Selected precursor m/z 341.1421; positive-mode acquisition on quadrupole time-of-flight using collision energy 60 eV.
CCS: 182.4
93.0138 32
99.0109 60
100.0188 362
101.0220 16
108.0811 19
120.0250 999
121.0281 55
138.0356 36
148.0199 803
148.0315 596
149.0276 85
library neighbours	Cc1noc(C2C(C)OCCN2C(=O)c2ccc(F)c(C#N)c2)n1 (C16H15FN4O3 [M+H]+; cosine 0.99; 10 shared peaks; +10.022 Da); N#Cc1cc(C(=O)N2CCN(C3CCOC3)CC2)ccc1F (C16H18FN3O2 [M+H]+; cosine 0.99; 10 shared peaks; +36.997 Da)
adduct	[M+H]+
neutral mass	340.1336
formula	C18H17FN4O2
groups	amide, nitrile, benzene ring, pyrrolidine, aryl fluoride
smiles	Cc1nnc(C23CCCC2CN(C(=O)c2ccc(F)c(C#N)c2)C3)o1
